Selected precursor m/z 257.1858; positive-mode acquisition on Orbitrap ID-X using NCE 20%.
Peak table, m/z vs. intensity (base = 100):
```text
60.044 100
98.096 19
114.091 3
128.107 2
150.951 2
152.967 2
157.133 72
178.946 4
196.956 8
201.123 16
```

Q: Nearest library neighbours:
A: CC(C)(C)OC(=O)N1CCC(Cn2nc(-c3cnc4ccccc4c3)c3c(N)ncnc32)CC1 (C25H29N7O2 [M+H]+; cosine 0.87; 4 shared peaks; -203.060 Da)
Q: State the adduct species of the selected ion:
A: [M+H]+
Q: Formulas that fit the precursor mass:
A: C13H24N2O3 (-0.7 ppm)
Q: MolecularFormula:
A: C13H24N2O3
Q: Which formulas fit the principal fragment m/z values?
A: 201.123 C9H17N2O3+, 157.133 C8H17N2O+, 98.096 C6H12N+, 60.044 C2H6NO+
Q: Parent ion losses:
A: C4H8 (butene) to 201.123, C5H8O2 (a Boc group, as isobutene + CO2) to 157.133
Q: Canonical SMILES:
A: CC(C)(C)OC(=O)N1CCC2(CC1)CC(N)CO2
